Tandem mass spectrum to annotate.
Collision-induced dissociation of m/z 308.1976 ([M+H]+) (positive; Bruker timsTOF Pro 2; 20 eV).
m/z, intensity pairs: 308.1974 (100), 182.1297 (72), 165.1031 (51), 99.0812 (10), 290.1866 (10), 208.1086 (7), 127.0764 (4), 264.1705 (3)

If [M+H]+ is correct, the neutral compound is 308.1976 - 1.0073 = 307.1903 Da.
Formula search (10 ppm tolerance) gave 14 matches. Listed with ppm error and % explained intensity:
C9H25N9OS +0.2 ppm, 67%
C16H25N3O3 +2.4 ppm, 100%
C14H30NO4P -3.0 ppm, 100%
C14H22FN7 -5.7 ppm, 85%
Result: C16H25N3O3 (+2.4 ppm, RDBE 6). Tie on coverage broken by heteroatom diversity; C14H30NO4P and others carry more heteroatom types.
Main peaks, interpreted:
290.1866 C16H24N3O2+, loss of water (H2O)
208.1086 C10H14N3O2+, loss of C6H12O
182.1297 C9H16N3O+, loss of C7H10O2
165.1031 C9H13N2O+, loss of C7H13NO2
127.0764 C7H11O2+, loss of C9H15N3O
99.0812 C6H11O+, loss of C10H15N3O2
Annotated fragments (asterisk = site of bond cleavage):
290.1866 *CCCC(C(=O)NCc1c(CC)c(CC)n[nH]c1=O)C(*)C
208.1086 *C(=O)NCc1c(CC)c(CC)n[nH]c1=O
182.1297 *NCc1c(CC)c(CC)n[nH]c1=O
165.1031 *Cc1c(CC)c(CC)n[nH]c1=O
Formula C16H25N3O3 - structure CCc1n[nH]c(=O)c(CNC(=O)C2CCCOC2C)c1CC.
